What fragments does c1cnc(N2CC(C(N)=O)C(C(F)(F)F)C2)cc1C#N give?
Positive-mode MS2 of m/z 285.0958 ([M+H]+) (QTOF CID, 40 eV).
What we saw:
High [>30%]	250.0594, 268.0699, 200.0629, 103.0298
Mid [5-30%]	220.0689, 240.0753, 132.0567, 248.0636, 180.0563, 228.0574, 230.0530, 181.0638, 223.0485, 144.0599, 170.0720, 89.0203, 173.0520
Low [<5%]	169.0645, 137.0218, 109.0266
Ion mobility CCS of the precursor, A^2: 159.3
